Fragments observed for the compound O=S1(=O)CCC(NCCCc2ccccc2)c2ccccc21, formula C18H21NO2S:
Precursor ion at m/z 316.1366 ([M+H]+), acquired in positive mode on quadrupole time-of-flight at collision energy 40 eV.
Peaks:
```text
91.0547;100 C7H7+
115.0546;22 C9H7+
116.0623;75 C9H8+
117.0699;48 C9H9+
119.0860;7 C9H11+
134.0188;17 C8H6S+
135.0265;46 C8H7S+
136.1126;11 C9H14N+
151.0216;25 C8H7OS+
163.0216;9 C9H7OS+
181.0323;7 C9H9O2S+
```
